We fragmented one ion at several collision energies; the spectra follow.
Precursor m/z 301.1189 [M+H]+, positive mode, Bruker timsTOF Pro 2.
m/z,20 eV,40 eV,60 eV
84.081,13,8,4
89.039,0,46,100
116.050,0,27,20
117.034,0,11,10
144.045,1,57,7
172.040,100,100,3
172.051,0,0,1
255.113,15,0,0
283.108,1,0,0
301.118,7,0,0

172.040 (C10H6NO2+) rules the low-energy spectrum, and 89.039 (C7H5+) rules the high-energy one.
1. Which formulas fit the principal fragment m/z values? 255.113 C15H15N2O2+, 172.040 C10H6NO2+, 144.045 C9H6NO+, 117.034 C8H5O+, 116.050 C8H6N+, 89.039 C7H5+, 84.081 C5H10N+
2. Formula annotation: C16H16N2O4
3. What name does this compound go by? 1-[3-(1,3-oxazol-5-yl)benzoyl]piperidine-2-carboxylic acid
4. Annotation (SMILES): O=C(O)C1CCCCN1C(=O)c1cccc(-c2cnco2)c1
